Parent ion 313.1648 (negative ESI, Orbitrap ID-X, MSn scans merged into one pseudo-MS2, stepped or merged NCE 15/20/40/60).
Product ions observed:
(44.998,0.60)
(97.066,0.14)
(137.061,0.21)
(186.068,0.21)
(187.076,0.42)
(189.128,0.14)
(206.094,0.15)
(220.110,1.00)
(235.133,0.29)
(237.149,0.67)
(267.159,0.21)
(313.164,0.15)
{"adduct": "[M+HCOO]-", "formula": "C15H24O4", "smiles": "CC1=CC(=O)C2C(C)(C)C(O)CCC2(C)C1(O)CO", "name": "Ustusol a", "main_family": "Trichocomaceae"}
